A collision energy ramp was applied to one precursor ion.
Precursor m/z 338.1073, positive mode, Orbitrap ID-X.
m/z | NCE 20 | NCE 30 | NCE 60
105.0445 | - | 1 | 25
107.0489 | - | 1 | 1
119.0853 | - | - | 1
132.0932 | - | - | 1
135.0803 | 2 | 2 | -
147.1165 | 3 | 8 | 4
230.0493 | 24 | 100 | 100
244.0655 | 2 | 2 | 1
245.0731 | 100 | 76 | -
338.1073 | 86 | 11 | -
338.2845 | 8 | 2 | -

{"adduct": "[M+H]+", "fragments": "230.0493 C10H8N5S+", "formula": "C17H15N5OS", "smiles": "n12nc(C(CC)Oc3ccccc3)sc1nnc2-c1cccnc1"}
